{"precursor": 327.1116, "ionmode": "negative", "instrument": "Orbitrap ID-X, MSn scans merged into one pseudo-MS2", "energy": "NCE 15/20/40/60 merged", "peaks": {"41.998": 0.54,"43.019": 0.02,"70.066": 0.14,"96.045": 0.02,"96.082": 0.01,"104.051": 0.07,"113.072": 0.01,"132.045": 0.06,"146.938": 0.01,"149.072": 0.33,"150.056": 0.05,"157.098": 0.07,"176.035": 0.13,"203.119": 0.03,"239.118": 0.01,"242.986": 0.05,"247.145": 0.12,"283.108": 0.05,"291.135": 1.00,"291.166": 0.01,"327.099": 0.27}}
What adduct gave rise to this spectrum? [M+Cl]-. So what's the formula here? C15H20N2O4. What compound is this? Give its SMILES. CC1CC(NC(=O)NCc2cccc(C(=O)O)c2)C(C)O1.
